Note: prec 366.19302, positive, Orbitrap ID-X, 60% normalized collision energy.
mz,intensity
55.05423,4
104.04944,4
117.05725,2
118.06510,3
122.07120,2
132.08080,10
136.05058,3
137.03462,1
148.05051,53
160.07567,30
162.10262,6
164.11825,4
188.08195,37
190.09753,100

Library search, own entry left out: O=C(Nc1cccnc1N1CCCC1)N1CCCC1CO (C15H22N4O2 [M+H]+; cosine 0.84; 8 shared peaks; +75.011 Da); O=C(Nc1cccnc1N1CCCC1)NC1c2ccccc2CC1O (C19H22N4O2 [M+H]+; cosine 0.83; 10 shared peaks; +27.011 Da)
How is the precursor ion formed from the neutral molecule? [M+H]+
Formulas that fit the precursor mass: C17H32FNO2S2 (-0.3 ppm), C12H25ClFN9O (+0.8 ppm), C20H23N5O2 (+1.6 ppm), C9H26ClF2N9O2 (-2.4 ppm), C15H24ClN9 (+3.9 ppm); 21 CHNOPSFCl formulas within 5 ppm
So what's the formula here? C20H23N5O2
Which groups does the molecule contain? lactam, urea, benzene ring, pyridine, pyrrolidine
Annotated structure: O=C(Nc1ccc(N2CCCC2)nc1)NC1CC(=O)N(c2ccccc2)C1
